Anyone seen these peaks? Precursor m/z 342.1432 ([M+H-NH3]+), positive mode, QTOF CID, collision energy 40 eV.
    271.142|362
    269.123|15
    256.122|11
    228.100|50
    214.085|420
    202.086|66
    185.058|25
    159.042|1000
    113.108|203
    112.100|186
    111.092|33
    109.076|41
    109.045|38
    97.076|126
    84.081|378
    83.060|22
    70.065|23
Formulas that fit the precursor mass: C16H21F3N4O2 (+2.3 ppm), C15H25F3O6 (+6.0 ppm), C19H18N8 (-8.3 ppm); 69 CHNOPSFCl formulas within 10 ppm. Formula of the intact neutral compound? C16H21F3N4O2. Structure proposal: CC(C(=O)NC(N)=O)N1CCN(Cc2ccc(C(F)(F)F)cc2)CC1.
